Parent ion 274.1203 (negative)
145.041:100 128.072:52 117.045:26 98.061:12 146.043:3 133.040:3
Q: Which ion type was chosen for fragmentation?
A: [M-H]-
Q: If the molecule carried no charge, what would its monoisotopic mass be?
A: 275.1270
Q: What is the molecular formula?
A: C14H17N3O3
Q: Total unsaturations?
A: 8
Q: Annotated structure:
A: O=C(NCc1ccc2[nH]c(=O)[nH]c2c1)C1CCCOC1
Q: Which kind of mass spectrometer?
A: Bruker timsTOF Pro 2
Q: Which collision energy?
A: 40 eV
Q: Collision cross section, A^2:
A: 175.9
